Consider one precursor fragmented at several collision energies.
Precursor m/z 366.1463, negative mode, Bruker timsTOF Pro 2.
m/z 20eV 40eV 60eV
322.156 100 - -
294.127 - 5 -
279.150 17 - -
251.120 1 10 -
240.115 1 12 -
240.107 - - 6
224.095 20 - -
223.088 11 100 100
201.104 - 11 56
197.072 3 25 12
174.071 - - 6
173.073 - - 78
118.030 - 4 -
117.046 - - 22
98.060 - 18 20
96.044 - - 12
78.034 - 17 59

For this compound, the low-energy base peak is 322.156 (C19H20N3O2-) and the high-energy base peak is 223.088 (C14H11N2O-).
Adduct: [M-H]-
Fragments: 322.156 C19H20N3O2-, 240.115 C14H14N3O-, 223.088 C14H11N2O-, 201.104 C12H13N2O-, 197.072 C12H9N2O-, 173.073 C10H9N2O-, 98.060 C5H8NO-, 96.044 C5H6NO-
Formula: C20H21N3O4
Smiles: CC(NC(=O)C1(C(=O)O)CCC1)c1ccc(NC(=O)c2ccncc2)cc1
Name: 1-({1-[4-(pyridine-4-amido)phenyl]ethyl}carbamoyl)cyclobutane-1-carboxylic acid
